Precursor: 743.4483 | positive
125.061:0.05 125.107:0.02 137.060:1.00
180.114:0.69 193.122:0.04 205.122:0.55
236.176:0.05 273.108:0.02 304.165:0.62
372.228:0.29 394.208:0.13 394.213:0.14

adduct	[2M+H]+
neutral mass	371.2209
formula	C21H29N3O3
fragments	372.228 C21H30N3O3+; 304.165 C16H22N3O3+; 205.122 C13H17O2+; 180.114 C9H14N3O+; 137.060 C8H9O2+
smiles	COc1cc(CNC(=O)NC2CCCCC2C#N)ccc1OC1CCCC1
instrument	Bruker timsTOF Pro 2
collision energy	40 eV
ccs	278.0
